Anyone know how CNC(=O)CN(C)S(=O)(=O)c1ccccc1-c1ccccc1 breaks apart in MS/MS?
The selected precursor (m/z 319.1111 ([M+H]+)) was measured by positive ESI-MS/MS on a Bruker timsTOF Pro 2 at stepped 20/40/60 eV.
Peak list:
127.0549, 9 / 151.0549, 16 C12H7+ / 152.0628, 100 C12H8+ / 153.0702, 94 C12H9+ / 165.0704, 11 / 166.0781, 25 / 168.0579, 26 / 171.0268, 9 C11H7S+ / 200.0294, 13 C12H8OS+ / 217.0324, 46 C12H9O2S+ / 231.0478, 6 C13H11O2S+ / 260.0745, 28 C14H14NO2S+
Ion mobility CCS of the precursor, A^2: 167.5
